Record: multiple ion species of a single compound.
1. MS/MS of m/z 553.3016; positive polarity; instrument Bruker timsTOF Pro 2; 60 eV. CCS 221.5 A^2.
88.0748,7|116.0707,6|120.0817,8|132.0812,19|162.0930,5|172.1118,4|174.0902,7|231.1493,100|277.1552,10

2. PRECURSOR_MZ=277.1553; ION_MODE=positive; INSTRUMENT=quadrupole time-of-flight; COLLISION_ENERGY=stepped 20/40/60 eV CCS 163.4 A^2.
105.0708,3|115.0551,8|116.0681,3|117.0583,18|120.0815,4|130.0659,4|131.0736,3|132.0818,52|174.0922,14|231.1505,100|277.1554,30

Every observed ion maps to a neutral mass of 276.1472 from 553.3016 as [2M+H]+, 276.1480 from 277.1553 as [M+H]+.
What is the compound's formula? C15H20N2O3
Q: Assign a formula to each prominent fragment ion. from the [M+H]+ precursor, 231.1505 C14H19N2O+, 174.0922 C11H12NO+, 132.0818 C9H10N+, 117.0583 C8H7N+, 115.0551 C9H7+
Elucidated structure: CCC(C(=O)O)N1CCc2c(cccc2NC(C)=O)C1
